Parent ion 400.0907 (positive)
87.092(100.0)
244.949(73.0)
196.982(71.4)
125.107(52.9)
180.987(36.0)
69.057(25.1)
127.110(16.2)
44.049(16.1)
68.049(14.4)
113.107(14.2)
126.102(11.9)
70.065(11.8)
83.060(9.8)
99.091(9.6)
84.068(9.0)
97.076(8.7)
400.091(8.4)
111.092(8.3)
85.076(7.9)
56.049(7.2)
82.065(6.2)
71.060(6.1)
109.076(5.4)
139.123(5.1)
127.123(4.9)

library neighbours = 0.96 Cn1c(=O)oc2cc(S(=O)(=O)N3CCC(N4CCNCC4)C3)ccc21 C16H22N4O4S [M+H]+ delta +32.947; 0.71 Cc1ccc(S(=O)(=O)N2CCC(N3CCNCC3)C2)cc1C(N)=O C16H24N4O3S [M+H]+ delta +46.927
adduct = [M+H]+
formula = C17H22ClN3O2S2
smiles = Cc1sc2ccc(Cl)cc2c1S(=O)(=O)N1CCC(N2CCNCC2)C1
instrument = Orbitrap ID-X
collision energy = 45% (normalized)
